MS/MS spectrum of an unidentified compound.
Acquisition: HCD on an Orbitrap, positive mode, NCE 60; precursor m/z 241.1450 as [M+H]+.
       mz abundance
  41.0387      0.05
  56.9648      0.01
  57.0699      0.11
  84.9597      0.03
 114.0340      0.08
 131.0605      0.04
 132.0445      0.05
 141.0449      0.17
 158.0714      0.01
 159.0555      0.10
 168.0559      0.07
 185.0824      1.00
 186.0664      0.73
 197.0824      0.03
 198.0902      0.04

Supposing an [M+H]+ ion, M works out to 241.1450 - 1.0073 = 240.1377 Da.
4 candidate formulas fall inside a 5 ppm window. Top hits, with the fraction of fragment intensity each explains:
C14H16N4 +0.9 ppm, 63%
C10H21FO5 +1.8 ppm, 47%
C6H20N6O2S +3.7 ppm, 6%
m/z 168.0559 fits C10H6N3+ from C14H16N4 but has no sub-formula in C10H21FO5.
Best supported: C14H16N4, mass error +0.9 ppm, RDBE 9.
Fragment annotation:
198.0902 C11H10N4+, loss of C3H7
185.0824 C10H9N4+, loss of butene (C4H8)
168.0559 C10H6N3+, loss of C4H11N
57.0699 C4H9+, loss of C10H8N4; butyl cation
41.0387 C3H5+, loss of C11H12N4
Assign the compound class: Organoheterocyclic compounds > Quinolines and derivatives > Imidazoquinolines
Everything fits Imiquimod, C14H16N4, SMILES CC(C)Cn1cnc2c(N)nc3ccccc3c21.
